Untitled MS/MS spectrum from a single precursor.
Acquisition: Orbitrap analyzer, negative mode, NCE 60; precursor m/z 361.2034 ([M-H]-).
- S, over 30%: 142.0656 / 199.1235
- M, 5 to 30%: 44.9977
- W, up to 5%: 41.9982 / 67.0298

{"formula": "C22H26N4O", "smiles": "O=C(c1ccnn1C1CCCC1)N1CCC(c2c[nH]c3ccccc23)CC1"}
